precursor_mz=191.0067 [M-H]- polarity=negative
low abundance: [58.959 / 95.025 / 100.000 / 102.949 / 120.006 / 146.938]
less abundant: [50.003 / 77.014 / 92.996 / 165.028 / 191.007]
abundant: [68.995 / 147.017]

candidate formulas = C11H6ClF (-1.2 ppm), C9H2F2N2O (+2.4 ppm), C6H3F3N2O2 (-3.6 ppm)
formula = C6H3F3N2O2
fragments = 147.017 C5H2F3N2-; 77.014 C4HN2-; 68.995 CF3-
groups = carboxylic acid; pyrimidine; trifluoromethyl
smiles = O=C(O)c1nccc(C(F)(F)F)n1
instrument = Orbitrap ID-X, MSn scans merged into one pseudo-MS2
collision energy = merged NCE 15/20/40/60
